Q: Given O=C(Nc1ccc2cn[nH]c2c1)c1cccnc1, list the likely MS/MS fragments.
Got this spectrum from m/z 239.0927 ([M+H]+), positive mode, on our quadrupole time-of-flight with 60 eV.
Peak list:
77.039 6 C6H5+
78.034 100 C5H4N+
79.042 52 C5H5N+
80.050 45 C5H6N+
89.039 6
90.034 18 C6H4N+
104.049 13
105.045 25 C6H5N2+
106.029 7 C6H4NO+
106.053 4
115.054 4
117.045 8 C7H5N2+
128.062 4
139.055 5
140.049 12
141.058 4
154.065 5
181.076 3
192.069 4
CCS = 161.2
